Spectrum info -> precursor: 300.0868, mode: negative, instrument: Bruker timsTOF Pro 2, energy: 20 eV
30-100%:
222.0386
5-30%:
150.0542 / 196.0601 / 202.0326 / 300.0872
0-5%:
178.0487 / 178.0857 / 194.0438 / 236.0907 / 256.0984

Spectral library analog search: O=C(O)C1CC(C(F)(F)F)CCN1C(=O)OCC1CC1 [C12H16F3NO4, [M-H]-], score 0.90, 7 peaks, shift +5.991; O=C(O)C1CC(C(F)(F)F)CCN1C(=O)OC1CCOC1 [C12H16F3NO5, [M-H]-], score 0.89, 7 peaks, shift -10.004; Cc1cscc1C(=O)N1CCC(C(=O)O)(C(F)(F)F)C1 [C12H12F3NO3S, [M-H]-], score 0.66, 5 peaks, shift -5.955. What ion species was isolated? [M-H]-. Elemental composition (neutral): C11H15F4NO4. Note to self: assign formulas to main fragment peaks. 222.0386 C8H7F3NO3-; 196.0601 C7H9F3NO2-; 150.0542 C6H7F3N-. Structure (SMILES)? O=C(O)C1CC(C(F)(F)F)CCN1C(=O)OCCCF.
